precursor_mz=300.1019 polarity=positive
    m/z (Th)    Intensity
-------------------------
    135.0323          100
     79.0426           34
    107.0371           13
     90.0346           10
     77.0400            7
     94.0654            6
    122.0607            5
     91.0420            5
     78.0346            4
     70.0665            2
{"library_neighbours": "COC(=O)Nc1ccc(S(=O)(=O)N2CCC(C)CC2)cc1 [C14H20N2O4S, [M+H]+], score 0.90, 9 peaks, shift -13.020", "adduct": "[M+H]+", "candidate_formulas": "C12H17N3O4S (+2.2 ppm), C11H19ClFNO5 (+3.5 ppm), C7H15F2N7O2S (-10.0 ppm); 43 CHNOPSFCl formulas within 10 ppm", "formula": "C12H17N3O4S", "rdbe": "6", "smiles": "COC(=O)Nc1ccc(S(=O)(=O)NC2CCNC2)cc1", "name": "methyl N-{4-[(pyrrolidin-3-yl)sulfamoyl]phenyl}carbamate", "instrument": "Bruker timsTOF Pro 2", "collision_energy": "60 eV", "ccs": "172.7"}
